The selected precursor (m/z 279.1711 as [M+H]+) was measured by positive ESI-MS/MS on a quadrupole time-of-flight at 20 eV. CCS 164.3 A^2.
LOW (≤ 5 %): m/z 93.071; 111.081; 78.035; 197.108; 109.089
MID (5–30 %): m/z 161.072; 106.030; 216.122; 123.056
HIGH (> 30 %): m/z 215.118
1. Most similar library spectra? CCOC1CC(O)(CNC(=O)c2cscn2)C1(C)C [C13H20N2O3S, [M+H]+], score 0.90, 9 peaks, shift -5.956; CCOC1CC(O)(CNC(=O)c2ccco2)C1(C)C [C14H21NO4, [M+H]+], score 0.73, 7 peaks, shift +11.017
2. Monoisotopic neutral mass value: 278.1630
3. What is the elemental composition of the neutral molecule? C15H22N2O3
4. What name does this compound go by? N-[(3-ethoxy-1-hydroxy-2,2-dimethylcyclobutyl)methyl]pyridine-2-carboxamide
5. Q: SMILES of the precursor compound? CCOC1CC(O)(CNC(=O)c2ccccn2)C1(C)C
